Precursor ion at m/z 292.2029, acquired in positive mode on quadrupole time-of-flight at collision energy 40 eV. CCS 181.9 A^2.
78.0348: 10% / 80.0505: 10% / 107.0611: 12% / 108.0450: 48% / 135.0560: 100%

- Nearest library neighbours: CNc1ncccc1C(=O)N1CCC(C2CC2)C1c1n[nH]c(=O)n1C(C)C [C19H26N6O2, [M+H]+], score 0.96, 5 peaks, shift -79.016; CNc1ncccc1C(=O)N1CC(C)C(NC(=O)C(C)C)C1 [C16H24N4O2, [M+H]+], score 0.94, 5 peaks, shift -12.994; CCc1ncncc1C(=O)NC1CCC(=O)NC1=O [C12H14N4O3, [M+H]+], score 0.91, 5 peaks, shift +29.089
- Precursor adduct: [M+H]+
- If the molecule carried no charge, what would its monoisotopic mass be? 291.1947
- What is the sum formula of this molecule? C16H25N3O2
- Assign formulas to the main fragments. 135.0560 C7H7N2O+, 108.0450 C6H6NO+, 107.0611 C6H7N2+
- Please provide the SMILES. CNc1ncccc1C(=O)NCCC1CC(C)OC(C)C1
